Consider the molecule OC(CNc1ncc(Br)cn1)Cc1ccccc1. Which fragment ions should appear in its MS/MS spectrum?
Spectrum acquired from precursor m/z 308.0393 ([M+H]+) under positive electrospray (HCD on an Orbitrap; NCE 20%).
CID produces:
over 30% at m/z 173.966 [C4H5BrN3+],185.966 [C5H5BrN3+],290.029 [C13H13BrN3+],308.039 [C13H15BrN3O+].
5 to 30% at m/z 91.054 [C7H7+],117.070 [C9H9+].
